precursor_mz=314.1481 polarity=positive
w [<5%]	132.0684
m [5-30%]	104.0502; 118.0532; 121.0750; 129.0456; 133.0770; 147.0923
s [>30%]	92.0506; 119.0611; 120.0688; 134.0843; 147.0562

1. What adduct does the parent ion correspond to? [M+H]+
2. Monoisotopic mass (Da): 313.1402
3. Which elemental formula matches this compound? C15H18F3N3O
4. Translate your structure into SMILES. CC1(C)C(C(F)(F)F)CCN1C(=O)c1ccnc2c1CCN2
5. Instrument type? Bruker timsTOF Pro 2
6. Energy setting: 60 eV
7. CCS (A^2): 171.4
